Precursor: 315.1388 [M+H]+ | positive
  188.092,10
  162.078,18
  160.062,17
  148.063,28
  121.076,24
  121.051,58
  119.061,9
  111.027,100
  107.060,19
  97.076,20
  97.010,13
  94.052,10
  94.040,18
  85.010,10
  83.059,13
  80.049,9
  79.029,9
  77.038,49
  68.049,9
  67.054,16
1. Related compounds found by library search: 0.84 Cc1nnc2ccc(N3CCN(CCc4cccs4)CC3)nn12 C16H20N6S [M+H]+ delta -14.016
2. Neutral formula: C15H18N6S
3. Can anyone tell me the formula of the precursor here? C15H19N6S+
4. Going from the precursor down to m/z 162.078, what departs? C8H11NS
5. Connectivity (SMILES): c1cc(N2CCN(CCc3cccs3)CC2)nn2cnnc12
6. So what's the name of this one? 1-[2-(thiophen-2-yl)ethyl]-4-{[1,2,4]triazolo[4,3-b]pyridazin-6-yl}piperazine
7. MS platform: Bruker timsTOF Pro 2
8. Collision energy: 60 eV
9. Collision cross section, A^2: 178.8
